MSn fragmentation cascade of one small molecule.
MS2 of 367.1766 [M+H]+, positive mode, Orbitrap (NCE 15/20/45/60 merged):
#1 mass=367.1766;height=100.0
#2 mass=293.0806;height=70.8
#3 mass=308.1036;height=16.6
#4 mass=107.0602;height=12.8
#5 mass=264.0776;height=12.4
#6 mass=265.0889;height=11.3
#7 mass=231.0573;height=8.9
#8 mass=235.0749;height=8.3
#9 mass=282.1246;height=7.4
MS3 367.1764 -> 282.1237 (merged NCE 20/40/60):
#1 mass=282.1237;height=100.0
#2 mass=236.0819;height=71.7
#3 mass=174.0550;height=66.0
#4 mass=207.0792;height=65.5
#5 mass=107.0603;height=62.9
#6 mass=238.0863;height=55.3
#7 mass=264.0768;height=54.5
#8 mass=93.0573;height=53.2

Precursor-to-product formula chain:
C20H23N4O3+ -(C4H7NO)-> C16H16N3O2+
Molecular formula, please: C20H22N4O3
Inferred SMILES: CCCNC(=O)N1N=C(c2ccc(N)cc2)c2cc3c(cc2C1C)OCO3
